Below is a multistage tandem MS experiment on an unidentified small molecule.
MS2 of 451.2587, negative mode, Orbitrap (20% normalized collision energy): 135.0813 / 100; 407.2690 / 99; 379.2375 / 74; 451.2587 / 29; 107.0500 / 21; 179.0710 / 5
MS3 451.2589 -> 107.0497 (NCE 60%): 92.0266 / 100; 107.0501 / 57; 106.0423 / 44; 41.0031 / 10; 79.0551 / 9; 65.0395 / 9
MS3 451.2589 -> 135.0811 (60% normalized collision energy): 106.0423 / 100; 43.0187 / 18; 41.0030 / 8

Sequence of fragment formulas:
C27H35N2O4- -(C20H28N2O3)-> C7H7O-
C27H35N2O4- -(C18H24N2O3)-> C9H11O-
Which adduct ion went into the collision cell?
[M-H]-
Suggest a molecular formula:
C27H36N2O4
Name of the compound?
Repaglinide
SMILES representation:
CCOc1cc(CC(=O)NC(CC(C)C)c2ccccc2N2CCCCC2)ccc1C(=O)O
Organisms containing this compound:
Salvia regla
